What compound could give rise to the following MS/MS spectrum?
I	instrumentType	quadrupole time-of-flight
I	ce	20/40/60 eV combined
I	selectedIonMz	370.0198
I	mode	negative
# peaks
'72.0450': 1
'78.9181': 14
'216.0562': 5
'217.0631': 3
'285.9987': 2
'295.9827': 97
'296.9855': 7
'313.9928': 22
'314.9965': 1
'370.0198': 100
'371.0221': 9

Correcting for [M-H]-, the parent compound comes out at 370.0198 + 1.0073 = 371.0271 Da.
Elemental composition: C17H14BrN3O2, +0.4 ppm, RDBE 12.
Which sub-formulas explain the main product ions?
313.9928 C14H9BrN3O-, loss of C3H4O
295.9827 C14H7BrN3-, loss of C3H6O2 (methyl acetate or propionic acid)
216.0562 C14H6N3-, loss of C3H7BrO2
78.9181 Br-, loss of C17H13N3O2; bromide
This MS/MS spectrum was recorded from Oc1nc2ccccc2nc1-c1ccc(Br)cc1NC(=O)CC, which has the formula C17H14BrN3O2.
